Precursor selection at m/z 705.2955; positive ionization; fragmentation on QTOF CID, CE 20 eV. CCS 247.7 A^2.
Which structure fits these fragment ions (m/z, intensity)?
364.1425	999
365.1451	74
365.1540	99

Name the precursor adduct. [2M+Na]+. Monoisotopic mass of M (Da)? 341.1540. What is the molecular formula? C19H20FN3O2. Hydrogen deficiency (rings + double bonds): 11.
